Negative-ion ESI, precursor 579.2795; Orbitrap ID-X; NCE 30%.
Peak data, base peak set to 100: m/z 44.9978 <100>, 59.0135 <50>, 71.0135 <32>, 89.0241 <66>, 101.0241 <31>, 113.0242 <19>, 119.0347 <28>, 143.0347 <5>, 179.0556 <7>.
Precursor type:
[M+HCOO]-
Suggest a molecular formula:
C29H42O9
Annotation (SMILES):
CC12CCC(OC3OC(CO)C(O)C(O)C3O)CC1=CCC1C2CCC2(C)C(C3=CC(=O)OC3)CCC12O
